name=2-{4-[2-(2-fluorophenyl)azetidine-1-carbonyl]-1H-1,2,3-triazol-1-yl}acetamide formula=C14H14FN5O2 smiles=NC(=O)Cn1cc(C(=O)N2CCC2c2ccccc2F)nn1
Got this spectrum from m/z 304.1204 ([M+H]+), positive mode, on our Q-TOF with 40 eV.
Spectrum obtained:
85.040 [109]
97.040 [299]
109.045 [150] "C7H6F+"
115.055 [420] "C9H7+"
125.034 [29]
133.045 [207] "C9H6F+"
135.061 [999] "C9H8F+"
153.041 [295] "C5H5N4O2+"
CCS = 169.8
